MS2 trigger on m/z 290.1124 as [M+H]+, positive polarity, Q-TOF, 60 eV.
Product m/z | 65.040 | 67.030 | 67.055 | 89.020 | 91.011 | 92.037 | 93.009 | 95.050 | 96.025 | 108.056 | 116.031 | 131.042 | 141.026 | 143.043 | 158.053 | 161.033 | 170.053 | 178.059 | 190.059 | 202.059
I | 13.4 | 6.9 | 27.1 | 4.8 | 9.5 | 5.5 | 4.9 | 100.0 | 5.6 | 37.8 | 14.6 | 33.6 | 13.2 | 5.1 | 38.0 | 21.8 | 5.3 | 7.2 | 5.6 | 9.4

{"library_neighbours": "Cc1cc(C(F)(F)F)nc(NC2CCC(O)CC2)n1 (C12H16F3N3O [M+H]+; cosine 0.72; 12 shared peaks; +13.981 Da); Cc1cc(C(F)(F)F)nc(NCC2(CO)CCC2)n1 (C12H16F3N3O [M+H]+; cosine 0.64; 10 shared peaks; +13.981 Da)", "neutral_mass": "289.1038", "formula": "C12H14F3N3O2", "fragments": "202.059 C8H7F3N3+, 178.059 C6H7F3N3+, 161.033 C6H4F3N2+, 108.056 C5H6N3+, 67.055 C5H7+", "rdbe": "6", "smiles": "Cc1cc(C(F)(F)F)nc(NC2CCCC2C(=O)O)n1"}
